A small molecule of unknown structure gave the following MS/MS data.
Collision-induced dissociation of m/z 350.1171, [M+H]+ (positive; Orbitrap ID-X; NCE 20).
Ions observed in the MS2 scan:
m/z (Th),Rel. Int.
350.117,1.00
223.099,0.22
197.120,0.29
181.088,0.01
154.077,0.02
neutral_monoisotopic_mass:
349.1106
Which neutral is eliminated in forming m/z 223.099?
C6H6ClN
Deduce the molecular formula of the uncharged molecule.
C16H17ClFN5O
Annotated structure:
Cc1ncnc(N2CCN(C(=O)Nc3ccccc3Cl)CC2)c1F
What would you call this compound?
N-(2-Chlorophenyl)-4-(5-fluoro-6-methylpyrimidin-4-yl)piperazine-1-carboxamide
